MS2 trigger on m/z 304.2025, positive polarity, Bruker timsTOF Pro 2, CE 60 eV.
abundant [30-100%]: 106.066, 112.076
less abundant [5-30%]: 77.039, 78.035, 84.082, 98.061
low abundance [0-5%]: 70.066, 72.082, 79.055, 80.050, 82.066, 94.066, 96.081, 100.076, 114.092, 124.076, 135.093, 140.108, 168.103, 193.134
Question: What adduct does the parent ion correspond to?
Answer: [M+H]+
Question: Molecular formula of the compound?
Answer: C17H25N3O2
Question: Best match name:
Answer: 1-[2-(pyridin-4-yl)ethyl]-3-(pyrrolidine-1-carbonyl)piperidin-3-ol
Question: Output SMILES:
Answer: c1cc(CCN2CCCC(O)(C(=O)N3CCCC3)C2)ccn1
